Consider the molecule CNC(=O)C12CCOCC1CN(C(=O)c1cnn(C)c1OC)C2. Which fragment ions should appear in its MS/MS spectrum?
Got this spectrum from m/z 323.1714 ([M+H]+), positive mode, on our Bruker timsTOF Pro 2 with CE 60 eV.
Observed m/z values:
strong (>30%): 124.0277 [C5H4N2O2+] 139.0512 [C6H7N2O2+]
medium (5-30%): 68.0375 [C3H4N2+] 68.9977 123.0201 [C5H3N2O2+]
weak (<5%): 96.0336 [C4H4N2O+]
